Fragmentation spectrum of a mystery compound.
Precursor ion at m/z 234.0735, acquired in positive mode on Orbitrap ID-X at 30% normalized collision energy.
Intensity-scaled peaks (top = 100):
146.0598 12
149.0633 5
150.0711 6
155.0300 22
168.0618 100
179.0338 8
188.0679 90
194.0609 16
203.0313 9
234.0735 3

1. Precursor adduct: [M+H]+
2. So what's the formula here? C10H10F3NO2
3. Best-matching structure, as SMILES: CNC(C(=O)O)c1ccccc1C(F)(F)F
